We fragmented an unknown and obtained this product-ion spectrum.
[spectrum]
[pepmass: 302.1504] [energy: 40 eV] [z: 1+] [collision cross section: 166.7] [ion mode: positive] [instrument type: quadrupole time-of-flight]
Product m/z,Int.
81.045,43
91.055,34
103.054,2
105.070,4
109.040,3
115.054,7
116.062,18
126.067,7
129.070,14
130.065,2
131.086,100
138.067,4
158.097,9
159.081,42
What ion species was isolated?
[M+H]+
Provide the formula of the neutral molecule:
C16H19N3O3
Assigned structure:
Cc1cccc(CC(CNC(=O)Cn2cccn2)C(=O)O)c1
